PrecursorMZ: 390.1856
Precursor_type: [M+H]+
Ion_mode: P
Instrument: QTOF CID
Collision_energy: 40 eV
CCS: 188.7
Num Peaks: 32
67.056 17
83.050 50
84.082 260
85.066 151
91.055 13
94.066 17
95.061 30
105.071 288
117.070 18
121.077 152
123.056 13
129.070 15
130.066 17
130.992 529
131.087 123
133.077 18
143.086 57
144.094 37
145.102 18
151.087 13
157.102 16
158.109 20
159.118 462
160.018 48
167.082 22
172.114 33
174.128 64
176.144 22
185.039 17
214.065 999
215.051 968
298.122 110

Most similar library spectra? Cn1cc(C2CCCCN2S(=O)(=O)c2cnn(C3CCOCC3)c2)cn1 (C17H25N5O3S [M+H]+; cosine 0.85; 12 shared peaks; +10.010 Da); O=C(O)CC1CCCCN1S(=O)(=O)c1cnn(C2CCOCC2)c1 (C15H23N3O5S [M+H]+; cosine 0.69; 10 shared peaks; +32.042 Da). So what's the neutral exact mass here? 389.1773. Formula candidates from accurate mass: C25H24FNO2 (-2.0 ppm), C20H27N3O3S (+2.6 ppm), C16H27N3O8 (-3.8 ppm), C16H33ClFNO4S (-5.0 ppm); 89 CHNOPSFCl formulas within 10 ppm. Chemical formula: C20H27N3O3S. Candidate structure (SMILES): Cc1ccc(C2CCCCN2S(=O)(=O)c2cnn(C3CCOCC3)c2)cc1. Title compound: 2-(4-methylphenyl)-1-{[1-(oxan-4-yl)-1H-pyrazol-4-yl]sulfonyl}piperidine.
